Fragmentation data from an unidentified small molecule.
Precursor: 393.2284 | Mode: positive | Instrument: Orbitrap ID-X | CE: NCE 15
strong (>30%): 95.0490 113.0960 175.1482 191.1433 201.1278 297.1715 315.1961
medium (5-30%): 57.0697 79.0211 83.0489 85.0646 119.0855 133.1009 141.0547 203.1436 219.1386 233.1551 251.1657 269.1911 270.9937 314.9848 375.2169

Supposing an [M+H-H2O]+ ion, M works out to 393.2284 + 17.0033 = 410.2317 Da.
We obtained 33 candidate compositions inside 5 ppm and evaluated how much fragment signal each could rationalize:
C23H30N4O3 -0.3 ppm, 86%
C13H28F2N10O3 +0.7 ppm, 84%
C22H34O7 +3.0 ppm, 93%
C21H35N2O4P -4.3 ppm, 91%
C13H31FN10O2S -4.7 ppm, 90%
Discriminating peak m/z 375.2169: C22H34O7 explains as C22H31O5+; C21H35N2O4P has no candidate.
Top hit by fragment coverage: C22H34O7 [+3.0 ppm, RDBE 6]
Candidate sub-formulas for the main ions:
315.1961 C20H27O3+, loss of C2H6O3
297.1715 C16H25O5+, loss of C6H8O
201.1278 C14H17O+, loss of C8H16O5
191.1433 C13H19O+, loss of C9H14O5
141.0547 C7H9O3+, loss of C15H24O3
113.0960 C7H13O+, loss of C15H20O5
95.0490 C6H7O+, loss of C16H26O5
Substructure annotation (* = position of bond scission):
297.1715 *C1(C)C(OC(C)=O)C(O)C2C(C)(C)CCC(O)C2(C)C1(*)O
95.0490 *C(=O)CC(*)(C)C=C
Everything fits forskolin, C22H34O7, SMILES C=CC1(C)CC(=O)C2(O)C(C)(O1)C(OC(C)=O)C(O)C1C(C)(C)CCC(O)C12C.
Exact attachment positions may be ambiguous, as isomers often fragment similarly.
